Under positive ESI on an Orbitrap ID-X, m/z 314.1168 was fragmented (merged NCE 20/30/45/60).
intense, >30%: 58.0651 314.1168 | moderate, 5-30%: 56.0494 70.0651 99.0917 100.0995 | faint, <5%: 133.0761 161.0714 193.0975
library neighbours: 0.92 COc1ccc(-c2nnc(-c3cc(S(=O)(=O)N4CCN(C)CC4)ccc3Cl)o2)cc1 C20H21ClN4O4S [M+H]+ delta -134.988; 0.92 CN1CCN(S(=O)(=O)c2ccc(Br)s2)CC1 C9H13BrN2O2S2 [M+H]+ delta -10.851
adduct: [M+H]+
formula: C13H19N3O4S
smiles: COC(=O)c1ccc(S(=O)(=O)N2CCN(C)CC2)nc1C
